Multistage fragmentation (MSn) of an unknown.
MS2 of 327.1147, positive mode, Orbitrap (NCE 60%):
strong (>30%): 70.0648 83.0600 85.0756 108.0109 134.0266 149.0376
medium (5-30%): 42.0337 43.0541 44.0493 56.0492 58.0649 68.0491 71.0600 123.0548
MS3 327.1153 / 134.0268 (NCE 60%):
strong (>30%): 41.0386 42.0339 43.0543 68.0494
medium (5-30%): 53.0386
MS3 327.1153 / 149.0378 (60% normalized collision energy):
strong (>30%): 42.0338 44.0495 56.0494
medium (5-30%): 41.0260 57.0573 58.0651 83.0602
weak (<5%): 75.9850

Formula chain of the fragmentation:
C10H23N4O4S2+, minus C6H15N3O2S gives C4H8NO2S+
C10H23N4O4S2+, minus C6H14N2O2S gives C4H9N2O2S+
Which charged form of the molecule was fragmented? [M+H]+
Give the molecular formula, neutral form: C10H22N4O4S2
Output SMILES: CN(C)S(=O)(=O)N1CCN(S(=O)(=O)N2CCCC2)CC1
